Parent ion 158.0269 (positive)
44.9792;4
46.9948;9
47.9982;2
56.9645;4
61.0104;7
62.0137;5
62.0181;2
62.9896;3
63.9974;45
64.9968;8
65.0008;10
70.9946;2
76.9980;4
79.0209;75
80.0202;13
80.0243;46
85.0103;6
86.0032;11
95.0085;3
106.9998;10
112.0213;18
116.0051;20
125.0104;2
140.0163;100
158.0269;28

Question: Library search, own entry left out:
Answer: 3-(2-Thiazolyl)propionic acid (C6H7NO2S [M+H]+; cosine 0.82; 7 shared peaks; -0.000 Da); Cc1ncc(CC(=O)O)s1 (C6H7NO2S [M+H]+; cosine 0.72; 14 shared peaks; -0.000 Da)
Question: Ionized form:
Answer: [M+H]+
Question: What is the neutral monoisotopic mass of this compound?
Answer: 157.0197
Question: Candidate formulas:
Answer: C6H7NO2S (-0.8 ppm), C4HF2N5 (-2.4 ppm)
Question: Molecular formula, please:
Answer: C6H7NO2S
Question: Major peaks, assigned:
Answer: 140.0163 C6H6NOS+; 112.0213 C5H6NS+
Question: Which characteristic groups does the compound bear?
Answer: carboxylic acid; thiazole
Question: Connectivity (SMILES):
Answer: O=C(O)CCc1cscn1
Question: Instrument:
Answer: Orbitrap ID-X
Question: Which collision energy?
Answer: merged NCE 15/20/60
